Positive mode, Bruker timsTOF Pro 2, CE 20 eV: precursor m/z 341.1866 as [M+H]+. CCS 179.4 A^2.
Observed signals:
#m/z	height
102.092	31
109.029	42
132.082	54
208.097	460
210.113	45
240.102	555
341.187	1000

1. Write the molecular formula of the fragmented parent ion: C20H25N2O3+
2. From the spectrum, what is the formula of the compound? C20H24N2O3
3. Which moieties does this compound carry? amide, alcohol, aniline nitrogen, benzene ring, piperidine, furan
4. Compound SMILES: CC1Cc2ccccc2N1Cc1occc1C(=O)N1CCCC(O)C1
5. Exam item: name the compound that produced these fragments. (3S)-1-{2-[(2-methyl-2,3-dihydro-1H-indol-1-yl)methyl]furan-3-carbonyl}piperidin-3-ol
